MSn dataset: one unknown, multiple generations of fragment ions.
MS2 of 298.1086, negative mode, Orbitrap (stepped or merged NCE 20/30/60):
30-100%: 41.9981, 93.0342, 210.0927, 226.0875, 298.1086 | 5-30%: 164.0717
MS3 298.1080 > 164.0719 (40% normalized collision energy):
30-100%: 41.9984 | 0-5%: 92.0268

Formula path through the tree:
C17H16NO4- -(C8H6O2)-> C9H10NO2-
ADDUCT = [M-H]-
FORMULA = C17H17NO4
SMILES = CCOc1ccc(C(=O)NCc2cccc(C(=O)O)c2)cc1
